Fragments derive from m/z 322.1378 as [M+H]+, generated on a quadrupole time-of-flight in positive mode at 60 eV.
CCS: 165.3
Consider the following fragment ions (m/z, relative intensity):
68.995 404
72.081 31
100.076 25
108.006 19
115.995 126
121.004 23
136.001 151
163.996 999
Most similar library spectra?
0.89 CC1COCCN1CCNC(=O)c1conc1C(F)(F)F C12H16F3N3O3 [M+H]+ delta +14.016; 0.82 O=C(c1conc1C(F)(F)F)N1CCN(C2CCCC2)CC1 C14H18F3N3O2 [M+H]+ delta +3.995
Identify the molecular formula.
C13H18F3N3O3
Any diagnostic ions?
100.076 = methylene-morpholinium
Enter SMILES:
CC(CNC(=O)c1conc1C(F)(F)F)CN1CCOCC1
Library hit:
N-[2-methyl-3-(morpholin-4-yl)propyl]-3-(trifluoromethyl)-1,2-oxazole-4-carboxamide
